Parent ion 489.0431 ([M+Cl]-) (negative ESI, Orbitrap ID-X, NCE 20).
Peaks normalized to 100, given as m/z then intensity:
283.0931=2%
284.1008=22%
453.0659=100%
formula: C20H19BrN6O2
fragments: 453.0659 C20H18BrN6O2-, 284.1008 C13H12N6O2-
class: Organoheterocyclic compounds > Imidazopyrimidines > Purines and purine derivatives
smiles: Cn1c(=O)c2c(nc(NCc3cccnc3)n2Cc2cccc(Br)c2)n(C)c1=O
name: 7-[(3-bromophenyl)methyl]-1,3-dimethyl-8-(3-pyridinylmethylamino)purine-2,6-dione
